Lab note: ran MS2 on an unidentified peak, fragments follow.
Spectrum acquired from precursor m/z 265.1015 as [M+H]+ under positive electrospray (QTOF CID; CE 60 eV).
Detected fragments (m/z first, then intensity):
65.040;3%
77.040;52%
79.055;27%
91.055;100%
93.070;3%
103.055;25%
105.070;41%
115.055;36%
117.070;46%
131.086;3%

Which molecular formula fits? C13H16N2O2S
Connectivity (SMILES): S(=O)(=O)(c1ccc(C(C)(C)C)cc1)n1ccnc1
